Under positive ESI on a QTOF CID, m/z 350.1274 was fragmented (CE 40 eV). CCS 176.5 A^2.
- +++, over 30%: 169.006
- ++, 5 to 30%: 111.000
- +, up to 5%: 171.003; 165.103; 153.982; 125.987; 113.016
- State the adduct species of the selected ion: [M+H]+
- Based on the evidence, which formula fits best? C17H20ClN3O3
- Report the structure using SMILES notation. COc1ccc(Cl)cc1C(=O)NC1CCC(Cc2nnc(C)o2)C1
